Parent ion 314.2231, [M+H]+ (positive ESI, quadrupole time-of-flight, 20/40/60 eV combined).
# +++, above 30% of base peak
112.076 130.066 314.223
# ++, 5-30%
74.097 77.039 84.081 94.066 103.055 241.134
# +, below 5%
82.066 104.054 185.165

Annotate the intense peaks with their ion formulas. 241.134 C15H17N2O+, 130.066 C9H8N+, 112.076 C6H10NO+, 103.055 C8H7+, 84.081 C5H10N+. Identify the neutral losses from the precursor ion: C4H11N (diethylamine) to 241.134. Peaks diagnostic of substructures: 84.081 = tetrahydropyridinium (piperidine type); 77.039 = phenyl. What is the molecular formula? C19H27N3O. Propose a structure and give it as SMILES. CCN(CC)C(=O)C1CCN(C(C)c2cccc(C#N)c2)CC1.
